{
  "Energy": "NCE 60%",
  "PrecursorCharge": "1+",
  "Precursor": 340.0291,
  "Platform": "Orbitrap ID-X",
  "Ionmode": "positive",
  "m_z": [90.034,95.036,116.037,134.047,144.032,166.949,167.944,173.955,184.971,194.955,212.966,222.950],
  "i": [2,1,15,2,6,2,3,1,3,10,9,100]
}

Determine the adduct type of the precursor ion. [M+H]+. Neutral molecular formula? C13H14BrN3O3. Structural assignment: O=C(NCC1COCCO1)c1cnn2cccc(Br)c12.
